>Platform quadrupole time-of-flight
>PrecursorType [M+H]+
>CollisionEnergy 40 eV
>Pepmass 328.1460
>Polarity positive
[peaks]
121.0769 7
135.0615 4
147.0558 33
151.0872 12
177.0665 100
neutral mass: 327.1383
formula: C18H18FN3O2
fragments: 177.0665 C9H9N2O2+; 147.0558 C8H7N2O+; 135.0615 C9H8F+
rdbe: 11
smiles: O=C(Nc1cnc2c(c1)COCC2)NC1CCc2cc(F)ccc21
